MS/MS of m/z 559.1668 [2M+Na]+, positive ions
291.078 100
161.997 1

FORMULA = C12H16N2O3S
PRECURSOR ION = C24H32N4NaO6S2+
INSTRUMENT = Bruker timsTOF Pro 2
COLLISION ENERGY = 20/40/60 eV combined
CCS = 216.9
